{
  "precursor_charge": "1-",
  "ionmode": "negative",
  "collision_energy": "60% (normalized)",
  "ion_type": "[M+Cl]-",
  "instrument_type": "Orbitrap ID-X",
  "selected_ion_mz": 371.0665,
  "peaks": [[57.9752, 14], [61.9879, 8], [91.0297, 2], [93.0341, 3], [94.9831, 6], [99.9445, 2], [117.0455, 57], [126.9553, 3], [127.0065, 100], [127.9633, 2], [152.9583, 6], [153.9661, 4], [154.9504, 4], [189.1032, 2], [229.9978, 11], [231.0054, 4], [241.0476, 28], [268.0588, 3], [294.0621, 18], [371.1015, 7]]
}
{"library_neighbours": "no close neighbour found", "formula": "C13H16ClF3N4O", "fragments": "294.0621 C11H12ClF3N3O-, 127.0065 C5H4ClN2-, 93.0341 C6H5O-", "smiles": "O=C(NCC1CCN(CC(F)(F)F)C1)Nc1cncc(Cl)c1"}
